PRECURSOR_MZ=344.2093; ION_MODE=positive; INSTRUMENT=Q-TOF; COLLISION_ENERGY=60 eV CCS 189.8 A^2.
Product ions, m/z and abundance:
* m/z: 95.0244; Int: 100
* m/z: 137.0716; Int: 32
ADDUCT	[M+H]+
CANDIDATE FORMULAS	C16H30N3O3P (-1.3 ppm), C17H30ClN3O2 (-1.8 ppm), C18H25N5O2 (+3.5 ppm), C13H31FN3O4P (-4.7 ppm), C23H25N3 (-8.2 ppm); 27 CHNOPSFCl formulas within 10 ppm
FORMULA	C18H25N5O2
PRECURSOR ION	C18H26N5O2+
FRAGMENTS	137.0716 C7H9N2O+, 95.0244 C4H3N2O+
GROUPS	amide; piperidine; pyrazole
SMILES	CCCn1cc(C(=O)N2CCCCC2c2nnc(C3CCC3)o2)cn1
